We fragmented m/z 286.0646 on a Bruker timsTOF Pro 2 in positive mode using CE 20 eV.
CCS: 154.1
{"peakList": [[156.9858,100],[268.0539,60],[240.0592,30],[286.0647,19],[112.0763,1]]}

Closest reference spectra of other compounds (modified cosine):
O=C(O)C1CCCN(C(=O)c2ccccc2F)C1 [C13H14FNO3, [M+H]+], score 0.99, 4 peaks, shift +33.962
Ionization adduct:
[M+H]+
Q: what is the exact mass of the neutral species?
285.0568
Which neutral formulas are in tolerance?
C13H13ClFNO3 (+1.8 ppm), C9H6F3N7O (-4.5 ppm), C10H7N9S (+9.9 ppm); 42 CHNOPSFCl formulas within 10 ppm
What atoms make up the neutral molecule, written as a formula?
C13H13ClFNO3
Determine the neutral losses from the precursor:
H2O (water) to 268.0539; CH2O2 (formic acid (or H2O + CO)) to 240.0592
Proposed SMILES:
O=C(O)C1CCCN(C(=O)c2cccc(F)c2Cl)C1
